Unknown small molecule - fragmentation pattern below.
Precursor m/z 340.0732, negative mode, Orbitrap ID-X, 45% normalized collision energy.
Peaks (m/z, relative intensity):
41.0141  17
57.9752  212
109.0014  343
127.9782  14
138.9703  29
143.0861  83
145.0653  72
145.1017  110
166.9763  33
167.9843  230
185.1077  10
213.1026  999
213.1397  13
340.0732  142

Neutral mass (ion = [M-H]-): 340.0732 + 1.0073 = 341.0805 Da.
Formula: C15H14F3N3OS, -1.4 ppm, RDBE 9 (one of 46 candidates at 5 ppm).
Fragment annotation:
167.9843 C3HF3N3S-, loss of C12H12O
145.1017 C11H13-, loss of C4F3N3OS
145.0653 C10H9O-, loss of C5H4F3N3S
143.0861 C11H11-, loss of C4H2F3N3OS
Structural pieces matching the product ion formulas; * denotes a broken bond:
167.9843 *Nc1nnc(C(F)(F)F)s1
145.1017 *C1(c2cc(C)cc(C)c2)CC1
143.0861 *C1(c2cc(C)cc(C)c2)CC1
The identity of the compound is FC(F)(F)c1nnc(NC(=O)C2(c3cc(C)cc(C)c3)CC2)s1, formula C15H14F3N3OS.
